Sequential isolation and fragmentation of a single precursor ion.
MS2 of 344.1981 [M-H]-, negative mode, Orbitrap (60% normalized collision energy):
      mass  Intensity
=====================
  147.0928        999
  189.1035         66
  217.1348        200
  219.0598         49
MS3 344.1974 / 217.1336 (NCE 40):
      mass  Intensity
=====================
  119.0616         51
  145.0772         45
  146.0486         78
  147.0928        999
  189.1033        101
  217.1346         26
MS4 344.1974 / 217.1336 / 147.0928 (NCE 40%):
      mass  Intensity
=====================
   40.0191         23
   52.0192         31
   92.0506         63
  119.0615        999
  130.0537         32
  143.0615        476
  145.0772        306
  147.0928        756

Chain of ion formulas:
C19H26N3O3-, minus C6H9NO2 gives C13H17N2O-, minus C4H6O gives C9H11N2-
{"formula": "C19H27N3O3", "smiles": "O=C(C(C)C)N1CCCc2ccc(NC(=O)NCC3CCCO3)cc21"}
